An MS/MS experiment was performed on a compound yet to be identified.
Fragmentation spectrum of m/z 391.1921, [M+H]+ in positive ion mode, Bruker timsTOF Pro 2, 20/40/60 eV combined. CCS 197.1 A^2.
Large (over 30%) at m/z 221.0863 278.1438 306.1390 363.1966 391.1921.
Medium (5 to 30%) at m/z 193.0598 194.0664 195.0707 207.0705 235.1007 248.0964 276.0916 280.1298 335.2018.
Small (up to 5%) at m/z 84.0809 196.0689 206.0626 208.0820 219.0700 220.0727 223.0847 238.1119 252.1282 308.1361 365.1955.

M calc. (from [M+H]+): 391.1921 - 1.0073 = 390.1848 Da
Mass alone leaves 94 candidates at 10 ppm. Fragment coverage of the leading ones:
C16H31N4O3PS -1.6 ppm, 91%
C18H26N6O2S +2.6 ppm, 97%
C16H28FN4O4P +4.1 ppm, 97%
Fragment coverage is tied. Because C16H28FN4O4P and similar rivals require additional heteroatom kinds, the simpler C18H26N6O2S is chosen (+2.6 ppm; RDBE 9).
Peak-by-peak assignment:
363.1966 C17H27N6OS+, loss of carbon monoxide (CO)
335.2018 C16H27N6S+, loss of C2O2
306.1390 C14H20N5OS+, loss of C4H7NO
278.1438 C13H20N5S+, loss of C5H7NO2
221.0863 C10H13N4S+, loss of C8H14N2O2
207.0705 C9H11N4S+, loss of C9H16N2O2
195.0707 C8H11N4S+, loss of C10H16N2O2
The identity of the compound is N1CCN(c2nc(N3CCNC(=O)C3CC)nc3c2SCC3)C(CC)C1=O, formula C18H26N6O2S.
Stereochemistry: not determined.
